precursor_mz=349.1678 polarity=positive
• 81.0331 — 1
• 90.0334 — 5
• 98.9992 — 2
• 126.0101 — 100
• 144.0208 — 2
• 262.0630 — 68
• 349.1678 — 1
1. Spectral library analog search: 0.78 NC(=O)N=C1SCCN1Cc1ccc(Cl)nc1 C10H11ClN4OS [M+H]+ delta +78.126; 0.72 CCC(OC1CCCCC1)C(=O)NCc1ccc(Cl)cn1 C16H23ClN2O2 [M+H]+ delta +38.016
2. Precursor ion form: [M+H]+
3. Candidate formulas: C19H25ClN2O2 (+0.2 ppm), C12H24F4N4OS (-0.5 ppm), C18H25N2O3P (+0.7 ppm), C15H26FN2O4P (-2.6 ppm), C9H25FN6O5S (+4.0 ppm); 28 CHNOPSFCl formulas within 5 ppm
4. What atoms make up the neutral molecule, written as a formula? C19H25ClN2O2
5. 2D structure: CCCCCNCc1ccc(OCc2ccc(Cl)nc2)c(OC)c1
6. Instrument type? Orbitrap ID-X
7. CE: stepped or merged NCE 15/20/60
